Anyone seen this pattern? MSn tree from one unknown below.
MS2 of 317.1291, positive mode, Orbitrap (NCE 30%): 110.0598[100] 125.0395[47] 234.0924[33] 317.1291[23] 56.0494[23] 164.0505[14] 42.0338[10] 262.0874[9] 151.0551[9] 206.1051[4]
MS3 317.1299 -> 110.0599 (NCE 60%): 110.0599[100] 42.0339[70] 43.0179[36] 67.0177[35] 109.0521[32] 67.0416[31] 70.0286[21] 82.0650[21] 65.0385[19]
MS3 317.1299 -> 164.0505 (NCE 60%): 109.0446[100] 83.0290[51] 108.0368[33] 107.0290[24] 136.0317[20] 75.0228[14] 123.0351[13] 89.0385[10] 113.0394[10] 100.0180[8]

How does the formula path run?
C17H18FN2O3+ -(C11H10FNO2)-> C6H8NO+
C17H18FN2O3+ -(C8H11NO2)-> C9H7FNO+
1. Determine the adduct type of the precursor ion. [M+H]+
2. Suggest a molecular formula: C17H17FN2O3
3. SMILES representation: c1cc(F)ccc1OCC(=O)N1CC(Oc2ccnc(C)c2)C1
